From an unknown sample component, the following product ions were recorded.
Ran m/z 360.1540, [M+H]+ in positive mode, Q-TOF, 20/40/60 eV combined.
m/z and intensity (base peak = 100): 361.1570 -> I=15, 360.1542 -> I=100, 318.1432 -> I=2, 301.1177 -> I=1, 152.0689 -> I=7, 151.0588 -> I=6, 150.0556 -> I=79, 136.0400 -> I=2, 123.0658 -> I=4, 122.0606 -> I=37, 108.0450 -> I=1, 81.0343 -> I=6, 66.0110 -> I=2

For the [M+H]+ case the neutral comes to 360.1540 - 1.0073 = 359.1467 Da.
Of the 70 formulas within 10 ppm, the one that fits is C16H20F3N3O3 (+2.9 ppm, RDBE 7).
Explaining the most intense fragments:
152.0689 C6H9F3N+, loss of C10H12N2O3
122.0606 C7H8NO+, loss of C9H13F3N2O2
Suggested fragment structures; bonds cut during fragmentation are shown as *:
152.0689 *C1CCC(C(F)(F)F)N(*)C1
122.0606 *c1cc(C)nc(OC)c1
Answer: C16H20F3N3O3, COc1cc(C(=O)N2CC(NC(C)=O)CCC2C(F)(F)F)cc(C)n1
